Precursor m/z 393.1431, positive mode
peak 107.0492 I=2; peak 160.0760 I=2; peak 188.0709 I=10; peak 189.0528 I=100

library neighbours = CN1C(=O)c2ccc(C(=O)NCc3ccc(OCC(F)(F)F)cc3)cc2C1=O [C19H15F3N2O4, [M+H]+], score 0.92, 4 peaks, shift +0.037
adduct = [M+H]+
candidate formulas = C12H26FN2O9P (-0.4 ppm), C10H20F4N8O2S (-2.0 ppm), C20H19F3N2O3 (+2.7 ppm), C10H23F2N6O6P (-6.8 ppm), C12H21FN8O4S (-8.2 ppm); 147 CHNOPSFCl formulas within 10 ppm
formula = C20H19F3N2O3
rdbe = 11
groups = amide; lactam; benzene ring; trifluoromethyl
smiles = O=C(NCc1ccc(OCC(F)(F)F)cc1)c1cccc(N2CCCC2=O)c1
instrument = Bruker timsTOF Pro 2
collision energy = 40 eV
ccs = 199.0
